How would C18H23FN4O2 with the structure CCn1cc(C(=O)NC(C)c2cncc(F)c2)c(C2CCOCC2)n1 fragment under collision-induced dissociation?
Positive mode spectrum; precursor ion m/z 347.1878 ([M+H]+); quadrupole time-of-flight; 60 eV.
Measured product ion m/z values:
77.0397=0.17; 80.0508=0.14; 96.0253=0.31 (C5H3FN+); 98.0409=0.13 (C5H5FN+); 106.0659=0.32; 107.0632=0.16; 109.0770=0.19; 124.0565=1.00 (C7H7FN+); 132.0691=0.16; 133.0770=0.53; 135.0560=0.13; 161.1077=0.18 (C10H13N2+)
CCS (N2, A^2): 181.3
